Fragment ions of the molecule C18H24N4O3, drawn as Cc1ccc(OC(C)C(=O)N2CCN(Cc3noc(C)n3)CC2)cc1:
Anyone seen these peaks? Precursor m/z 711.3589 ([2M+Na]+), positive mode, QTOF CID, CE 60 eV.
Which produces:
70.0659 | 24 "C4H8N+"
83.0732 | 61 "C5H9N+"
84.0703 | 41 "C4H8N2+"
99.0918 | 67 "C5H11N2+"
107.0847 | 43
125.1083 | 42 "C7H13N2+"
126.1170 | 34 "C7H14N2+"
135.0794 | 100
163.0773 | 36 "C10H11O2+"
261.1603 | 1000
Ion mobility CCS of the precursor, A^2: 276.9
